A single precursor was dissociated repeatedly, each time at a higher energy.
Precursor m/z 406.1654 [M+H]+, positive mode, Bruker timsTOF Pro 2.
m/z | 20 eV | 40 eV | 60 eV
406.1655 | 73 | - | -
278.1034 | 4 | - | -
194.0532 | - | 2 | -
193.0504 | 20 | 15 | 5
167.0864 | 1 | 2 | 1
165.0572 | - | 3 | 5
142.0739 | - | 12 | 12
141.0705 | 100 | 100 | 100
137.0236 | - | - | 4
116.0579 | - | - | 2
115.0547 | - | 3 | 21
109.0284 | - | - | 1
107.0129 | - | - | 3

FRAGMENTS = 193.0504 C10H9O4+, 141.0705 C11H9+, 115.0547 C9H7+
FORMULA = C24H23NO5
SMILES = COc1cc(C(=O)N2CC(OCc3cccc4ccccc34)C2)cc2c1OCCO2
